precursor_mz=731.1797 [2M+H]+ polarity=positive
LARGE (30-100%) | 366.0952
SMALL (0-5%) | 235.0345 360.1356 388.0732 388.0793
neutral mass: 365.0875
formula: C18H14F3NO4
instrument: Bruker timsTOF Pro 2
collision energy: 20 eV
ccs: 257.3
